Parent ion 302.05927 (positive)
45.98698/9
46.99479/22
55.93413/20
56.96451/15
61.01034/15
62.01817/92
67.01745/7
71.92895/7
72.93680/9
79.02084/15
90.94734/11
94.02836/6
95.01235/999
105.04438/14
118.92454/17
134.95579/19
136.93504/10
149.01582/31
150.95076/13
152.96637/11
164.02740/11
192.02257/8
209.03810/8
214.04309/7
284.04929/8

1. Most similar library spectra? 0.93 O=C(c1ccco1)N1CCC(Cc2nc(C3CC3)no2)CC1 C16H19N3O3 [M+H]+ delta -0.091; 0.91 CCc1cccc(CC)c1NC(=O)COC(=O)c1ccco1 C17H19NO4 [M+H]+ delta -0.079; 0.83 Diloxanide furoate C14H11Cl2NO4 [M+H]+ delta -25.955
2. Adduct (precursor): [M+H]+
3. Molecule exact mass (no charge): 301.0521
4. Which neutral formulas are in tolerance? C14H11N3O3S (-0.4 ppm), C9H14F2NO6P (-2.3 ppm), C9H14F3N3OS2 (-3.5 ppm); 27 CHNOPSFCl formulas within 5 ppm
5. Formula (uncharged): C14H11N3O3S
6. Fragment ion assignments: 95.01235 C5H3O2+
7. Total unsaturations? 11
8. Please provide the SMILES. CC(=O)Nc1ccc2nc(NC(=O)c3ccco3)sc2c1
9. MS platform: Orbitrap ID-X
10. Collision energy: NCE 60
